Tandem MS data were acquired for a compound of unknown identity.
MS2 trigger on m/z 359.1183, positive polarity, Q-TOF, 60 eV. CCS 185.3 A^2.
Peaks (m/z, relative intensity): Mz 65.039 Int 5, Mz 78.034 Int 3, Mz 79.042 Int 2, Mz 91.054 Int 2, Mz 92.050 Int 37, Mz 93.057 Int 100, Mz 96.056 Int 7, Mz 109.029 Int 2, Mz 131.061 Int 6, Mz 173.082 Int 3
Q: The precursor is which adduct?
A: [M+H]+
Q: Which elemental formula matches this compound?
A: C17H18N4O3S
Q: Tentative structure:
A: CCOc1ccc(S(=O)(=O)Nc2ccn(Cc3ccccn3)n2)cc1
